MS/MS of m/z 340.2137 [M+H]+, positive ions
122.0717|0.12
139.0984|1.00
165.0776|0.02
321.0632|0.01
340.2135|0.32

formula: C19H25N5O
rdbe: 10
smiles: c1ccc2c(c1)C(C)(CNC(=O)NC1CCCn3ncnc31)CCC2
instrument: Bruker timsTOF Pro 2
collision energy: 20 eV
ccs: 176.8
